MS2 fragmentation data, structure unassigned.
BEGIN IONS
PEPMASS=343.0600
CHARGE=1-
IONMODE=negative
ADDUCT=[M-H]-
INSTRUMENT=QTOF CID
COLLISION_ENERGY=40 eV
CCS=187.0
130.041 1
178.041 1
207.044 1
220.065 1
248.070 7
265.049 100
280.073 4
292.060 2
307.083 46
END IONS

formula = C16H13ClN4O3
smiles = O=C(OC)c1ccc2c(=O)[nH]c(C(Cl)=Cc3cnn(C)c3)nc2c1
